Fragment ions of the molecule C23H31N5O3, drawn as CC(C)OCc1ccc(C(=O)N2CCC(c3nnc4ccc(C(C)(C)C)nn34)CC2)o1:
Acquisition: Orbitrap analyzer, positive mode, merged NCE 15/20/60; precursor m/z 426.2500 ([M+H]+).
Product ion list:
tall: 109.0282 / 366.1922 | medium: 57.0698 / 81.0333 / 82.0649 / 177.1134 / 426.2501 | short: 162.0913
